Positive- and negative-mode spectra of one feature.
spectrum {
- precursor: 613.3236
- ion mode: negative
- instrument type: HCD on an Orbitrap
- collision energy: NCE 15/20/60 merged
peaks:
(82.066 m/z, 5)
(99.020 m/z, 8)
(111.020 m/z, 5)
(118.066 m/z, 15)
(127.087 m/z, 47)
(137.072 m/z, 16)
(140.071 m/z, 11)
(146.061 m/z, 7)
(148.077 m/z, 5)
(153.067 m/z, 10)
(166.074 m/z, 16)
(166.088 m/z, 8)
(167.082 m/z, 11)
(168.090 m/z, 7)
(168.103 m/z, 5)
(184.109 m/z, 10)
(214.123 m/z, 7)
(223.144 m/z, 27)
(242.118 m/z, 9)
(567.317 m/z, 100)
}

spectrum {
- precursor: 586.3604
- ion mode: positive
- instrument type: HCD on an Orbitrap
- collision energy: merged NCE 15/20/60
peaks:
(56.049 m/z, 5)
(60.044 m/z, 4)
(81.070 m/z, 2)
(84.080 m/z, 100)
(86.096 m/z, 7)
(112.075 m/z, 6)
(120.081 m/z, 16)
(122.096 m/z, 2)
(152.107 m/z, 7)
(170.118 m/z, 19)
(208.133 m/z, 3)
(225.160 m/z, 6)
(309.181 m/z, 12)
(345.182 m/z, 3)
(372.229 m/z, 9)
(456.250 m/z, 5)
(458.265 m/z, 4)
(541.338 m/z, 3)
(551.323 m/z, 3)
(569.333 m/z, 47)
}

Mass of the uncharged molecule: 568.3254 from 613.3236 as [M+HCOO]-; 568.3266 from 586.3604 as [M+NH4]+.
{"formula": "C31H44N4O6", "fragments": "from the [M+HCOO]- precursor, 567.317 C31H43N4O6-", "class": "Amino acids, peptides, and analogues", "smiles": "CC(C)CC1NC(=O)C(Cc2ccccc2)NC(=O)C(CCCCCC(=O)C2CO2)NC(=O)C2CCCCN2C1=O"}
